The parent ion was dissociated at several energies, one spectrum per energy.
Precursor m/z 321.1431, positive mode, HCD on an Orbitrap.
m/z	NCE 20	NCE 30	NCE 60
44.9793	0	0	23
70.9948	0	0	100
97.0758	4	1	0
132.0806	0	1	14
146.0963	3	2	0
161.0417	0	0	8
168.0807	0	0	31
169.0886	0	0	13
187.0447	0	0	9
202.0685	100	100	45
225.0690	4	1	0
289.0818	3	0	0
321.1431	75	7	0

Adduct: [M+H]+
Formula: C17H21FN2OS
Name: [(2S,4S)-4-fluoro-1-{[2-(2-phenylethyl)-1,3-thiazol-4-yl]methyl}pyrrolidin-2-yl]methanol
Smiles: OCC1CC(F)CN1Cc1csc(CCc2ccccc2)n1
